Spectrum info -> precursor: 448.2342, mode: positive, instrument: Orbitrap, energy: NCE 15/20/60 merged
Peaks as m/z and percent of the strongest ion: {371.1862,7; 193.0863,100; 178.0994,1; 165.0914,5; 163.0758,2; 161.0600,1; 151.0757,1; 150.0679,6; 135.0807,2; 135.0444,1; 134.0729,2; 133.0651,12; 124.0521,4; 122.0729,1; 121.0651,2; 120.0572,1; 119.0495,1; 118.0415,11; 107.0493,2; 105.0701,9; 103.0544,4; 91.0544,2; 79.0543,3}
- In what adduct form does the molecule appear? [M+NH4]+
- Which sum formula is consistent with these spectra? C24H30O7
- Enter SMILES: C=CCc1cc(OC)c(OC(C)C(OC(C)=O)c2ccc(OC)c(OC)c2)c(OC)c1
- Identify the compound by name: Maceneolignan H
